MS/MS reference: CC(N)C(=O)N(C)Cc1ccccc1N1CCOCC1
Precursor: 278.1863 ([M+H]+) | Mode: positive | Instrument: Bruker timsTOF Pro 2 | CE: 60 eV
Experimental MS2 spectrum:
91.055/822 <C7H7+>
117.058/316 <C8H7N+>
118.065/1000 <C8H8N+>
120.081/323 <C8H10N+>
130.065/409 <C9H8N+>
131.073/339 <C9H9N+>
132.081/287 <C9H10N+>
146.097/173 <C10H12N+>
